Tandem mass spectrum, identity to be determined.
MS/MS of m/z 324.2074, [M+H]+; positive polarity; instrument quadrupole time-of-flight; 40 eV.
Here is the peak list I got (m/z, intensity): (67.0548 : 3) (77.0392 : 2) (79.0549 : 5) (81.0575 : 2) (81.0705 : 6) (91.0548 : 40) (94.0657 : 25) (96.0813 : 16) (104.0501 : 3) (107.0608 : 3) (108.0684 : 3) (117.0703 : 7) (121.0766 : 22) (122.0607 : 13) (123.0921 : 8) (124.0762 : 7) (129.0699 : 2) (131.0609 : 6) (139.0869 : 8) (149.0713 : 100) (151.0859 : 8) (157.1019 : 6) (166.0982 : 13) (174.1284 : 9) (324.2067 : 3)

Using [M+H]+, the arithmetic 324.2074 - 1.0073 gives 323.2001 Da for M.
For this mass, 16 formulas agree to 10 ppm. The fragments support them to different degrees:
C20H25N3O +1.1 ppm, 97%
C17H26FN3O2 -2.4 ppm, 97%
C17H29N3OS -9.3 ppm, 97%
Tie-break: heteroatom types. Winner C20H25N3O (+1.1 ppm, RDBE 10); runner-up C17H26FN3O2 needs more element kinds.
Given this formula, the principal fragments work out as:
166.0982 C8H12N3O+, loss of C12H14
149.0713 C8H9N2O+, loss of C12H17N
122.0607 C7H8NO+, loss of C13H18N2
121.0766 C7H9N2+, loss of C13H17NO
96.0813 C6H10N+, loss of C14H16N2O
94.0657 C6H8N+, loss of C14H18N2O
91.0548 C7H7+, loss of C13H19N3O; benzyl/tropylium
Possible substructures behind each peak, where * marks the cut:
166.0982 *NC(=O)c1cncnc1C(C)C
149.0713 *C(=O)c1cncnc1C(C)C
122.0607 *C(=O)NC1CCC(*)CC1
121.0766 *c1cncnc1C(C)C
Candidate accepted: CC(C)c1ncncc1C(=O)NC1CCC(c2ccccc2)CC1, C20H25N3O.
